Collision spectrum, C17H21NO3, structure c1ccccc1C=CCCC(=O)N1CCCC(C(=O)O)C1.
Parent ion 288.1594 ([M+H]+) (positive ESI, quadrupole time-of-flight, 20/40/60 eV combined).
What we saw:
Tall:
84.082; 112.077; 117.071; 130.087; 288.160
Medium:
91.055; 115.055; 270.150
Collision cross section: 166.1
